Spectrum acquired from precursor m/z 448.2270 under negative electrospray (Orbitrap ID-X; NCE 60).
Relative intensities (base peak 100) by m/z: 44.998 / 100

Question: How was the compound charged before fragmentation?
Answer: [M+HCOO]-
Question: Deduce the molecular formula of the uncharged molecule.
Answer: C22H33N3O2S
Question: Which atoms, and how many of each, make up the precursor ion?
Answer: C23H34N3O4S-
Question: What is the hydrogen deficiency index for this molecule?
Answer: 8
Question: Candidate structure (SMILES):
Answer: CN1CCC(CCNC(=O)C2CCc3sc(C(=O)N4CCCC4)cc3C2)CC1
